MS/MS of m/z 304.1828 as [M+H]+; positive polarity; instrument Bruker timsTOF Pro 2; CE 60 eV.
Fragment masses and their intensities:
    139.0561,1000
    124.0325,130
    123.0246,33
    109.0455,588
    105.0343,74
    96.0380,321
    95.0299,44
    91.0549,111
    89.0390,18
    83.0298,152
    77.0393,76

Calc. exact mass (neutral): 303.1747
Any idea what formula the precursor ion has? C17H23FN3O+
Assign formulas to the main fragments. 139.0561 C8H8FO+; 123.0246 C7H4FO+; 109.0455 C7H6F+; 105.0343 C7H5O+; 96.0380 C6H5F+; 95.0299 C6H4F+; 83.0298 C5H4F+
Which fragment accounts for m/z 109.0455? C7H6F+
Which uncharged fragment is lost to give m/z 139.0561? C9H15N3
Which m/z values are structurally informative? 109.0455 = fluorobenzyl
Write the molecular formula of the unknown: C17H22FN3O
RDBE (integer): 8
Contained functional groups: methoxy, tertiary amine, benzene ring, piperidine, pyrazole, aryl fluoride
Title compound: 1-[(2-fluoro-3-methoxyphenyl)methyl]-3-(4-methyl-1H-pyrazol-1-yl)piperidine
Which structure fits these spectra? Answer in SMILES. COc1cccc(CN2CCCC(n3cc(C)cn3)C2)c1F
